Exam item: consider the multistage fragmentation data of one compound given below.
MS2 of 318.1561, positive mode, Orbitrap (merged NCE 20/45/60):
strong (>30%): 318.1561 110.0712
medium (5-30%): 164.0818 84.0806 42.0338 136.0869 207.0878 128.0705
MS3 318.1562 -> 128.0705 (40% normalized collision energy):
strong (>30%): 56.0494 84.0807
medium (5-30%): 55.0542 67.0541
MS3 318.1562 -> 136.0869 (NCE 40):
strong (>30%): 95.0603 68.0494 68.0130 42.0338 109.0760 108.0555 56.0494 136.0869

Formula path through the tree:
C15H20N5O3+ -(C9H10N4O)-> C6H10NO2+
C15H20N5O3+ -(C8H10N2O3)-> C7H10N3+
Anyone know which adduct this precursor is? [M+H]+
Give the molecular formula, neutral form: C15H19N5O3
Write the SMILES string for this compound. Cn1cc(N2CCC(N3C(=O)C4CCCCN4C3=O)C2=O)cn1
